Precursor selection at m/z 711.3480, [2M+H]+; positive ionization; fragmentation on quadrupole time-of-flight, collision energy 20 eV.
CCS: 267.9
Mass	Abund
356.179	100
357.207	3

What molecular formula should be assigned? C17H23F2N3O3. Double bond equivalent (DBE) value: 7.
